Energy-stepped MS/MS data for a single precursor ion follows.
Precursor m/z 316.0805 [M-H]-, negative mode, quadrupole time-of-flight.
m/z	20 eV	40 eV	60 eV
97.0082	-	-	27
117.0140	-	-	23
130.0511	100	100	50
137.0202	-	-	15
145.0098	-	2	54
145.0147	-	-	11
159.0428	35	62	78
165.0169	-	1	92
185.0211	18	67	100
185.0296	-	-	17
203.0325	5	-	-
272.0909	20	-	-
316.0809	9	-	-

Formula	C14H14F3NO4
Smiles	O=C(O)C1COCCN1C(=O)Cc1cccc(C(F)(F)F)c1
